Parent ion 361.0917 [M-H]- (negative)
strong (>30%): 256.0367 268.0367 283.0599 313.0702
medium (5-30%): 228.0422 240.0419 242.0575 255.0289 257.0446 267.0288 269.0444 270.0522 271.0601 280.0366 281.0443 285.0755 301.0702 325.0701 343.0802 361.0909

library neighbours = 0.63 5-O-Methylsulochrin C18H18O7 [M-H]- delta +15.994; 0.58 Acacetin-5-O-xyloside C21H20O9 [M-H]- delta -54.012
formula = C18H18O8
class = Organoheterocyclic compounds > Benzopyrans > 1-benzopyrans
name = Secosterigmatocystin
smiles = Oc1cccc2oc3c(C(CO)C(O)CO)c(O)cc(OC)c3c(=O)c12
reported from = Bipolaris sorokiniana, Aspergillus nidulans
instrument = Orbitrap ID-X
collision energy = 45% (normalized)
